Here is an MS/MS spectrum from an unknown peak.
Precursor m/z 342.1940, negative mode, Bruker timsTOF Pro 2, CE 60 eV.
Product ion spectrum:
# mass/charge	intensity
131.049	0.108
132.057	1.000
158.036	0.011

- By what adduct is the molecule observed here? [M-H]-
- Which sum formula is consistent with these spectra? C18H25N5O2
- Structural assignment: C(=O)(Nc1cccc2[nH]cnc12)C1CCCN(C(=O)NCC(C)C)C1
